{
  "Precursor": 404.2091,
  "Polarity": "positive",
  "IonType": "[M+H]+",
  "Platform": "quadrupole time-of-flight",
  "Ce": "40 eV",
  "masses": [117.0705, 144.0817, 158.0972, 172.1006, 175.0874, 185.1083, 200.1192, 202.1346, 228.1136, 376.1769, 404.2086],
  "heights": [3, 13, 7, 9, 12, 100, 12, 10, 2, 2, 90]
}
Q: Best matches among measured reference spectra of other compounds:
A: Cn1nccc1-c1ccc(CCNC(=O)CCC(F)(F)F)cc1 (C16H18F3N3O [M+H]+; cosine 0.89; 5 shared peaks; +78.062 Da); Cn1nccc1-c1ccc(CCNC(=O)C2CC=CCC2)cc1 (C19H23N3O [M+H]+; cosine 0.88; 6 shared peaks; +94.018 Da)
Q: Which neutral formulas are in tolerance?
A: C23H25N5O2 (+2.5 ppm), C14H32Cl2FN7O (-2.8 ppm), C18H36Cl2FNO3 (-9.4 ppm); 80 CHNOPSFCl formulas within 10 ppm
Q: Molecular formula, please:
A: C23H25N5O2
Q: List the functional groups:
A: amide, benzene ring, imidazole
Q: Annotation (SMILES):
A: CCn1c(=O)n(CC(=O)NC(C)c2ccc(-n3ccnc3C)cc2)c2ccccc21
